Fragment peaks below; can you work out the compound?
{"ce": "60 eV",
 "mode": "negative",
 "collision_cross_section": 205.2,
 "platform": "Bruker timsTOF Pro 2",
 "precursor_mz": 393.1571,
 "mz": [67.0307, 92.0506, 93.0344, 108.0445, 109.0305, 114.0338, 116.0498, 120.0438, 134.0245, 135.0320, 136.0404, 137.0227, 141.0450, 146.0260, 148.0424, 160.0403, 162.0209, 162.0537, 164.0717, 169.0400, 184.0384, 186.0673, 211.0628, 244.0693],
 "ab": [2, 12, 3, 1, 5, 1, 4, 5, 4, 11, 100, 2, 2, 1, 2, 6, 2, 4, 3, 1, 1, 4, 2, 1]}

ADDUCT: [M-H]-
NEUTRAL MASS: 394.1641
FORMULA: C21H22N4O4
RDBE: 13
GROUPS: amide; methoxy; benzene ring; pyrazole
SMILES: CCOc1cc(CNC(=O)c2cc(C(N)=O)n(-c3ccccc3)n2)ccc1OC
